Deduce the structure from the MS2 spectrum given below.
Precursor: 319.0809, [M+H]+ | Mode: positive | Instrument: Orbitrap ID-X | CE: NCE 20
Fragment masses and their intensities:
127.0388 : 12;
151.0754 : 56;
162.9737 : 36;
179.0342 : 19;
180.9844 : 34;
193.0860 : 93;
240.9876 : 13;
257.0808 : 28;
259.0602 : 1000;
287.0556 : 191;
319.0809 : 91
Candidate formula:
C16H14O7
Identity:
AGI-B4
Top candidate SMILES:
c12oc3cc(CO)cc(O)c3c(=O)c1C(C(=O)OC)C(O)C=C2
